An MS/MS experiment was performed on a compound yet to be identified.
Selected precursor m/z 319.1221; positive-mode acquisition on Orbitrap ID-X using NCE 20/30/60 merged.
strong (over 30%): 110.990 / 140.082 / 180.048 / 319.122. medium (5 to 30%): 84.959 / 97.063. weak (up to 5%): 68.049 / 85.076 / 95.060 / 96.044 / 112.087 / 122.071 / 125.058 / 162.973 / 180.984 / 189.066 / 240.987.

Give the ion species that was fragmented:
[M+H]+
Chemical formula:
C15H18N4O2S
SMILES:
CN(C)c1cncc(OC2CCN(C(=O)c3cccs3)C2)n1
